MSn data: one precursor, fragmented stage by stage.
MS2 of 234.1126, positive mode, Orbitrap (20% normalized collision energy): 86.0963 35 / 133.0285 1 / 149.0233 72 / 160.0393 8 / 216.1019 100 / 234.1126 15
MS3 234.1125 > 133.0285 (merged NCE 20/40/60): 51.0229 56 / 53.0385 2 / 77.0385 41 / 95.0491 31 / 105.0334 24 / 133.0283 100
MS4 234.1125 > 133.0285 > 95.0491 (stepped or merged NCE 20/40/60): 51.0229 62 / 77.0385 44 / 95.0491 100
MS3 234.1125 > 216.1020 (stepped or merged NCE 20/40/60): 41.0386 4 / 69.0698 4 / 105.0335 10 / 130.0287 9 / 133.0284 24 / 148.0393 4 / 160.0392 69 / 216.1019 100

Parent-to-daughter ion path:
C13H16NO3+ -(C5H11NO)-> C8H5O2+
C13H16NO3+ -(H2O)-> C13H14NO2+
ADDUCT: [M+H]+
FORMULA: C13H15NO3
SMILES: O=C(O)c1ccccc1C(=O)N1CCCCC1
